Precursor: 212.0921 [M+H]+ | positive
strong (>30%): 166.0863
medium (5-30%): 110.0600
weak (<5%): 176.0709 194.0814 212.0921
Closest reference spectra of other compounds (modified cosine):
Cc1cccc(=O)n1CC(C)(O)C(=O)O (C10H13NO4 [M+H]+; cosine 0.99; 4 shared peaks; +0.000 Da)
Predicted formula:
C10H13NO4
What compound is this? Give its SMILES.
O=C(O)C(C)(O)Cn1ccc(C)cc1=O
Instrument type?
Orbitrap ID-X
Collision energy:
NCE 30%
